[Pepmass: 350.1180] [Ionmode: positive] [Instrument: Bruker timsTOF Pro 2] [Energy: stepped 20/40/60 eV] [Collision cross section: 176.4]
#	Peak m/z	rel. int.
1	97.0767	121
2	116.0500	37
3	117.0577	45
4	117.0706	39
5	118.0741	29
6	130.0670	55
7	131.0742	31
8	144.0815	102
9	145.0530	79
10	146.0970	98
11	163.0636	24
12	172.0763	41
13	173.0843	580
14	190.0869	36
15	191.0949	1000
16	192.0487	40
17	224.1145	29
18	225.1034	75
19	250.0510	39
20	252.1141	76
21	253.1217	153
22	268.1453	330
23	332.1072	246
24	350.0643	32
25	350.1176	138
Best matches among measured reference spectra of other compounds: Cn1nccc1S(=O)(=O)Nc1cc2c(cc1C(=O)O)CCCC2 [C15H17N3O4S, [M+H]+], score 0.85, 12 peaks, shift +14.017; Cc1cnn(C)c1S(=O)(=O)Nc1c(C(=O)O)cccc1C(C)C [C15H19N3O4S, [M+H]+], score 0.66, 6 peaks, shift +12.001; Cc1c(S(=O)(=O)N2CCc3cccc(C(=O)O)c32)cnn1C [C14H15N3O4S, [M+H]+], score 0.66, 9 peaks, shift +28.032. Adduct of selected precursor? [M+H]+. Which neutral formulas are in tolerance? C14H13F2N7O2 (+2.4 ppm), C16H19N3O4S (+3.1 ppm), C13H23N3O4S2 (-6.5 ppm); 87 CHNOPSFCl formulas within 10 ppm. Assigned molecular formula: C16H19N3O4S. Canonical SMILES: Cc1cnn(C)c1S(=O)(=O)Nc1cc2c(cc1C(=O)O)CCCC2.
